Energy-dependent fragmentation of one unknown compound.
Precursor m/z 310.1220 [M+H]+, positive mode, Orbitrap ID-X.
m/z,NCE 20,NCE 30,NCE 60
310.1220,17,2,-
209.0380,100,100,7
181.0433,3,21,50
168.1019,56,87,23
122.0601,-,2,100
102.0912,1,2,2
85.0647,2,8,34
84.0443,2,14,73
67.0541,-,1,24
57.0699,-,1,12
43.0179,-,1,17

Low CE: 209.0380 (C9H9N2O2S+) most intense. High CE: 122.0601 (C7H8NO+) most intense.
Key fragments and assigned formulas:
209.0380 C9H9N2O2S+, 181.0433 C8H9N2OS+, 168.1019 C9H14NO2+, 122.0601 C7H8NO+, 85.0647 C5H9O+, 84.0443 C4H6NO+, 67.0541 C5H7+, 57.0699 C4H9+
Based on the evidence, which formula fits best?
C14H19N3O3S
Which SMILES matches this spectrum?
Cc1cnc2n(c1=O)C(CC(=O)NCC1CCCO1)CS2
